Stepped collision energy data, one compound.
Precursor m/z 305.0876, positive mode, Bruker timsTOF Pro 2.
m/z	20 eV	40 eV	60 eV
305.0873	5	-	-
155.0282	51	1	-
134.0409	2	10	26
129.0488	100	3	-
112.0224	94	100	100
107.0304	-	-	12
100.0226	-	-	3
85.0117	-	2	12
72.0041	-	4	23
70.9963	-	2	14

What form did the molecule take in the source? [M+H]+. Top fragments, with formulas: 155.0282 C6H7N2OS+; 134.0409 C8H5FN+; 107.0304 C7H4F+. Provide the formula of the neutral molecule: C14H13FN4OS. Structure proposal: Cc1csc(CNC(=O)NCc2ccc(C#N)cc2F)n1.
